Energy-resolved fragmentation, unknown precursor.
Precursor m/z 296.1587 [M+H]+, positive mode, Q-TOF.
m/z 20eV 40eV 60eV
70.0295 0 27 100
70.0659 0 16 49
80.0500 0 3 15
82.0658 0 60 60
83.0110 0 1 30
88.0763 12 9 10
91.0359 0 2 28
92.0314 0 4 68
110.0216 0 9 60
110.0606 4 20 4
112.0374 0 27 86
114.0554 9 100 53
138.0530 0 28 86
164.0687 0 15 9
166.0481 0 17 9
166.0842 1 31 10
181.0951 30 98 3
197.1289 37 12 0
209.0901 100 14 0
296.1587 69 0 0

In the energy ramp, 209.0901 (C8H12F3N2O+) starts as the base peak and 70.0295 (C3H4NO+) ends as it.
FRAGMENTS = 209.0901 C8H12F3N2O+; 197.1289 C10H17N2O2+; 181.0951 C7H12F3N2+; 166.0842 C7H11F3N+; 166.0481 C6H7F3NO+; 164.0687 C7H9F3N+; 138.0530 C5H7F3N+; 114.0554 C5H8NO2+
FORMULA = C12H20F3N3O2
SMILES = FC(F)(F)CNC1CCCN(C(=O)N2CCOCC2)C1
